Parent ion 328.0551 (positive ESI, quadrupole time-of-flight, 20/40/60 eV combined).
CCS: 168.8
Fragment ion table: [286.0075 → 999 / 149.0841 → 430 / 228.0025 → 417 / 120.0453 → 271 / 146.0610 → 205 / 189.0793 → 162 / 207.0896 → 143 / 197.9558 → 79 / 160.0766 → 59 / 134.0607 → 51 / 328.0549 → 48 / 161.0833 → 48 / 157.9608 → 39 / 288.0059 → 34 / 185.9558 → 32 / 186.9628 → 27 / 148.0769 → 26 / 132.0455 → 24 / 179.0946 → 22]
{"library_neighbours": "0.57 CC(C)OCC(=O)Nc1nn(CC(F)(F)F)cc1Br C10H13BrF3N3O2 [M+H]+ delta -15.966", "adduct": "[M+H]+", "formula": "C14H18BrNO3", "fragments": "286.0075 C11H13BrNO3+, 228.0025 C9H11BrNO+, 149.0841 C9H11NO+", "smiles": "CC(C)OCC(=O)N1CC(C)Oc2cc(Br)ccc21"}
